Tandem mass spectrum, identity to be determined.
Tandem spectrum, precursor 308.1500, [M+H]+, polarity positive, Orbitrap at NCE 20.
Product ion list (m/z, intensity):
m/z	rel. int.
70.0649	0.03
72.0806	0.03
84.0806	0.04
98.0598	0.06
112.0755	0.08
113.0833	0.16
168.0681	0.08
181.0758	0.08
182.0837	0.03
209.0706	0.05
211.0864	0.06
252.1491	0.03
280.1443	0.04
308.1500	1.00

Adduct [M+H]+ -> M = 308.1500 - 1.0073 = 307.1427 Da
5 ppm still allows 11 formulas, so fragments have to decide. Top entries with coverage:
C9H21N7O3S +0.2 ppm, 86%
C17H17N5O -1.9 ppm, 100%
C14H26FNOS2 -4.1 ppm, 59%
Highest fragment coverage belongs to C17H17N5O, which deviates by -1.9 ppm and has RDBE 12.
Major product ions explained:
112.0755 C6H10NO+, loss of C11H8N4
98.0598 C5H8NO+, loss of C12H10N4
84.0806 C5H10N+, loss of C12H8N4O
72.0806 C4H10N+, loss of C13H8N4O
70.0649 C4H8N+, loss of C13H10N4O; pyrrolinium (proline/pyrrolidine immonium)
Q: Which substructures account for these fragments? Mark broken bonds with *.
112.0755 *CC(=O)N1CCCC1
98.0598 *C(=O)N1CCCC1
72.0806 *N1CCCC1
70.0649 *N1CCCC1
Hence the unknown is O=C(Cn1cc(-c2cnc3ccccc3c2)nn1)N1CCCC1, corresponding to C17H17N5O.
